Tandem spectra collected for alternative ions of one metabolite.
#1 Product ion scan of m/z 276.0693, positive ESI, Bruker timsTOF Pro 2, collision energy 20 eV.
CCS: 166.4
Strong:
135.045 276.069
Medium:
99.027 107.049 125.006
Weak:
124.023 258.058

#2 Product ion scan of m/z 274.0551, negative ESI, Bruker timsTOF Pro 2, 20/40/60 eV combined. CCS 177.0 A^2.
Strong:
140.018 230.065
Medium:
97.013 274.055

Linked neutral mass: 275.0620 from 276.0693 as [M+H]+; 275.0624 from 274.0551 as [M-H]-
1. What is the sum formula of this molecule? C14H13NO3S
2. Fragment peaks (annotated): from the [M+H]+ precursor, 135.045 C8H7O2+, 125.006 C6H5OS+, 107.049 C7H7O+, 99.027 C5H7S+
3. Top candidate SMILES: Cc1cscc1C(=O)NCc1ccc(C(=O)O)cc1
